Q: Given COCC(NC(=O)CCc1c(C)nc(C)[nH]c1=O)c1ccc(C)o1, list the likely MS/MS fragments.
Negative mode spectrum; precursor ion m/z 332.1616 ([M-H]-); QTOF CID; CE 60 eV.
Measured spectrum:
81.035;12 [C5H5O-],
122.061;32 [C7H8NO-],
123.057;10 [C6H7N2O-],
135.057;60 [C7H7N2O-],
136.064;47 [C7H8N2O-],
149.073;100 [C8H9N2O-],
162.044;46 [C8H6N2O2-],
177.067;9 [C9H9N2O2-]
